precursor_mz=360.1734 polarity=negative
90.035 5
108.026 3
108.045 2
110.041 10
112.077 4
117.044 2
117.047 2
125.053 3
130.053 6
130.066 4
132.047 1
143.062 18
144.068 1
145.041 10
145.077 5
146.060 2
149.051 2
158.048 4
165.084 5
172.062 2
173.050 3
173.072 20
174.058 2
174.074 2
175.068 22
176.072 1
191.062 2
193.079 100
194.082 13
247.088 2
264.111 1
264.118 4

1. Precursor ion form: [M-H]-
2. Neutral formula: C19H24FN3O3
3. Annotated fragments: 193.079 C10H10FN2O-, 175.068 C10H8FN2-, 173.072 C10H9N2O-, 145.041 C8H5N2O-, 143.062 C9H7N2-, 130.053 C8H6N2-, 110.041 C6H5FN-, 90.035 C6H4N-
4. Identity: 2-(cyclopentylformamido)-N-[4-fluoro-3-(2-oxopyrrolidin-1-yl)phenyl]propanamide
5. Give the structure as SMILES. C1CCC(C(=O)NC(C)C(=O)Nc2ccc(F)c(N3CCCC3=O)c2)C1
6. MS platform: Bruker timsTOF Pro 2
7. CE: 60 eV
8. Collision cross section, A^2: 199.6
